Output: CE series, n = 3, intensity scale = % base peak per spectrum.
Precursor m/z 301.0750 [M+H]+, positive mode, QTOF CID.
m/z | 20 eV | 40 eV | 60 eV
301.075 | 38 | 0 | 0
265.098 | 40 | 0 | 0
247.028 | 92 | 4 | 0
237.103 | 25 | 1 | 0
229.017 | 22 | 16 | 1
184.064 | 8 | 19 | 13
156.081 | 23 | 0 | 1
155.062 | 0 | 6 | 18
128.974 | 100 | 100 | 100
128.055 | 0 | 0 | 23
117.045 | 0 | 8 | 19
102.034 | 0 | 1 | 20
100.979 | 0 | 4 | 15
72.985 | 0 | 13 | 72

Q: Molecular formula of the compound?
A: C16H13ClN2O2
Q: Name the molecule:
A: 5-chloro-N-(2-cyanophenyl)-N-cyclobutylfuran-2-carboxamide
Q: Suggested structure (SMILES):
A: c1ccc(C#N)c(N(C(=O)c2ccc(Cl)o2)C2CCC2)c1
